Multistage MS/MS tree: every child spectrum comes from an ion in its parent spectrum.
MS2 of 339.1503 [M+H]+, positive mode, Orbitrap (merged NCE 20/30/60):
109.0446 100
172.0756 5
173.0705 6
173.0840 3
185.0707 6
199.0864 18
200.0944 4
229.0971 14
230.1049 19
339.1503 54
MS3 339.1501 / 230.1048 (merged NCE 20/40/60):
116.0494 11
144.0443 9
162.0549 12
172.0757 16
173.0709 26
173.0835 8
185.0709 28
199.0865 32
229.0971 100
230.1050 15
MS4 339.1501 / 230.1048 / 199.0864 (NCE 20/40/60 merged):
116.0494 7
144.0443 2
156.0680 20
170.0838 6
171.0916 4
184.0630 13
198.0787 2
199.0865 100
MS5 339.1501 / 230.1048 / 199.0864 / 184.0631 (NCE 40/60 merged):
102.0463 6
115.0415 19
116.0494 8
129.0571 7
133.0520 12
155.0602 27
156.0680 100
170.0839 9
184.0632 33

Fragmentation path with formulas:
C20H20FN2O2+, minus C7H6F gives C13H14N2O2+, minus CH3O gives C12H11N2O+, minus CH3 gives C11H8N2O+
What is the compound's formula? C20H19FN2O2
Structure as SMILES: Fc1ccc(COc2cccc3ccc(N4CCOCC4)nc23)cc1
